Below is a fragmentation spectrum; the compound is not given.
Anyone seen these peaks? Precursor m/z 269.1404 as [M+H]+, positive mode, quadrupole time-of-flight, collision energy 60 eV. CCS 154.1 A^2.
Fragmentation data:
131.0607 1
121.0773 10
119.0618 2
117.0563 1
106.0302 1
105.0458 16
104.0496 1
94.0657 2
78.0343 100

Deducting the [M+H]+ adduct from the precursor gives 269.1404 - 1.0073 = 268.1331 Da.
Elemental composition C15H16N4O (+2.7 ppm, RDBE 10), picked from 18 formulas within 10 ppm.
Major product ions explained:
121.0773 C7H9N2+, loss of C8H8N2O
105.0458 C6H5N2+, loss of C9H12N2O
78.0343 C5H4N+, loss of C10H13N3O
Taken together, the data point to O=C(c1ccccn1)N1CCN(c2ccccn2)CC1 (C15H16N4O).
